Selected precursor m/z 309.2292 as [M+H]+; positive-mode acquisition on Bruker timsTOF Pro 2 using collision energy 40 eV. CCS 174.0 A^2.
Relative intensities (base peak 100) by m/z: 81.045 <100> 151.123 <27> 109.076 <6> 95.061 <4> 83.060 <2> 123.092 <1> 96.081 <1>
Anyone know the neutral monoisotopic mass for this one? 308.2212. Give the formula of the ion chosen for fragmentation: C16H29N4O2+. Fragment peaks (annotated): 151.123 C9H15N2+; 109.076 C6H9N2+; 95.061 C5H7N2+; 81.045 C4H5N2+. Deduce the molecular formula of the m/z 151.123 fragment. C9H15N2+. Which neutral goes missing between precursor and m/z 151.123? C7H14N2O2. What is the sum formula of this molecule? C16H28N4O2. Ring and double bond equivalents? 5. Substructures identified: amide, alcohol, tertiary amine, piperidine, pyrazole. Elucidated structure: CCC(CC)n1ccc(CN2CCCC(O)(CC(N)=O)C2)n1.
